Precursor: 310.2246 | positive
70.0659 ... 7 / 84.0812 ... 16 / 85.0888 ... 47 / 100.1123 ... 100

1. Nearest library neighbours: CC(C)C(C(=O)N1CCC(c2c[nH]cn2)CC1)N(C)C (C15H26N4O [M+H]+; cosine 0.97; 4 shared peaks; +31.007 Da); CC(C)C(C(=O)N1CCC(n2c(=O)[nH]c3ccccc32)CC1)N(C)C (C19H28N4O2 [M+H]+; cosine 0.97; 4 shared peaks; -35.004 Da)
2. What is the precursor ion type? [M+H]+
3. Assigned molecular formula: C15H27N5O2
4. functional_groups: amide; tertiary amine; piperazine
5. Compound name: (2S)-2-(dimethylamino)-3-methyl-1-[4-methyl-3-(3-methyl-1,2,4-oxadiazol-5-yl)piperazin-1-yl]butan-1-one
6. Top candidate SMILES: Cc1noc(C2CN(C(=O)C(C(C)C)N(C)C)CCN2C)n1
7. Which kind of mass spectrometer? Bruker timsTOF Pro 2
8. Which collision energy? 60 eV
9. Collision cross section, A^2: 171.3
